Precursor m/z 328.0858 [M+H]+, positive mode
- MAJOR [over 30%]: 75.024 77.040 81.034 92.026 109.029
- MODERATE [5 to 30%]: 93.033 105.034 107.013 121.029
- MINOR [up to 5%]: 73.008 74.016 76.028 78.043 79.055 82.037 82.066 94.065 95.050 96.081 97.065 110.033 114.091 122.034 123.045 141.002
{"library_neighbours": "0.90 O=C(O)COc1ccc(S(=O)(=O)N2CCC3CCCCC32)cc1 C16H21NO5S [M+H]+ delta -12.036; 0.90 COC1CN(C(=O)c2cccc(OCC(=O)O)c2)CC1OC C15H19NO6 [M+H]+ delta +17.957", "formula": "C14H17NO6S", "smiles": "O=S(=O)(c1ccc(OCC(=O)O)cc1)N1CCC12CCOC2", "instrument": "Bruker timsTOF Pro 2", "collision_energy": "60 eV", "ccs": "167.9"}
